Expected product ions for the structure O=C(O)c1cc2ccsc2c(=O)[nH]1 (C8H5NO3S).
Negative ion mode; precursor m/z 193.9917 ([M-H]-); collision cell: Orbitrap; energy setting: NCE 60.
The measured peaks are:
49.008 5 | 56.980 8 | 57.975 23 | 80.980 11 | 81.975 6 | 90.035 36 | 92.980 5 | 94.996 53 | 118.030 11 | 120.999 42 | 122.007 92 | 150.002 100
